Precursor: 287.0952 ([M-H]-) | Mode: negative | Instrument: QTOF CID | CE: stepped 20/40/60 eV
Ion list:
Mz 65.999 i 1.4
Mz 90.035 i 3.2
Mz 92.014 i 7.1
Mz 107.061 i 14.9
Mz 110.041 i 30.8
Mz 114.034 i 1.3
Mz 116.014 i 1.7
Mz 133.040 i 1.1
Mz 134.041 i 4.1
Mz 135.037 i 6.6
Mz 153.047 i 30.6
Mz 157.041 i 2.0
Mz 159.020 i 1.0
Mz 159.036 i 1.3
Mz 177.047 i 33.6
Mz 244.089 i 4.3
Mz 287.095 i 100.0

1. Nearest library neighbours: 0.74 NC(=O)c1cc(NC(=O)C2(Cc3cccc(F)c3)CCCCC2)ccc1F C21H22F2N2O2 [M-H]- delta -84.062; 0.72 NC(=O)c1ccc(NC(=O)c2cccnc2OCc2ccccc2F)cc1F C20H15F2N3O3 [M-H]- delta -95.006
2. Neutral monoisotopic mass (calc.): 288.1023
3. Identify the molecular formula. C14H13FN4O2
4. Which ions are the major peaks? 153.047 C7H6FN2O-, 135.037 C7H4FN2-, 110.041 C6H5FN-, 107.061 C6H7N2-, 92.014 C5H2NO-
5. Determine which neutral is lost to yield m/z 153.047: C7H6N2O
6. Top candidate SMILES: c1(C2CC2)cc(C(=O)Nc2ccc(C(N)=O)c(F)c2)n[nH]1
7. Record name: N-(4-carbamoyl-3-fluorophenyl)-5-cyclopropyl-1H-pyrazole-3-carboxamide
